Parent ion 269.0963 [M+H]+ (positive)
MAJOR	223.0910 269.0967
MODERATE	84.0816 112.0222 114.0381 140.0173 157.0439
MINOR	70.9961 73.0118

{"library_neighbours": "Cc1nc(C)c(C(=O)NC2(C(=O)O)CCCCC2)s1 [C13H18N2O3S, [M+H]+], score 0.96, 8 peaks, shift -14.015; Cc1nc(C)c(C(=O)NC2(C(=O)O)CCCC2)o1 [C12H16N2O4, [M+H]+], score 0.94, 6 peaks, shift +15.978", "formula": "C12H16N2O3S", "fragments": "223.0910 C11H15N2OS+; 157.0439 C6H9N2OS+; 140.0173 C6H6NOS+; 114.0381 C5H8NS+; 84.0816 C5H10N+", "neutral_losses": "CH2O2 (formic acid (or H2O + CO)) to 223.0910", "groups": "carboxylic acid, amide, thiazole", "smiles": "Cc1nc(C)c(C(=O)NC2(C(=O)O)CCCC2)s1", "name": "1-(2,4-dimethyl-1,3-thiazole-5-amido)cyclopentane-1-carboxylic acid", "instrument": "Bruker timsTOF Pro 2", "collision_energy": "stepped 20/40/60 eV", "ccs": "162.1"}
